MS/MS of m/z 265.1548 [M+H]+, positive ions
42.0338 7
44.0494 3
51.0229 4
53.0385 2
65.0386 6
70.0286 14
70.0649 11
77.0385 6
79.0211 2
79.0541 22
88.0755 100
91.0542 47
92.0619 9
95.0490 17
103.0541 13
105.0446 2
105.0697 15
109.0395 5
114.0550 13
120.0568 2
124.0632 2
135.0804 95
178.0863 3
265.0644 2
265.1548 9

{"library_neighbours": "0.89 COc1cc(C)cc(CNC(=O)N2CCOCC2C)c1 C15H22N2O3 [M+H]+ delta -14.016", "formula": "C14H20N2O3", "precursor_ion": "C14H21N2O3+", "groups": "methoxy; urea; benzene ring; morpholine", "name": "N-[(3-methoxy-5-methylphenyl)methyl]morpholine-4-carboxamide", "smiles": "COc1cc(C)cc(CNC(=O)N2CCOCC2)c1", "instrument": "Orbitrap ID-X, MSn scans merged into one pseudo-MS2", "collision_energy": "stepped or merged NCE 20/30/40/60"}
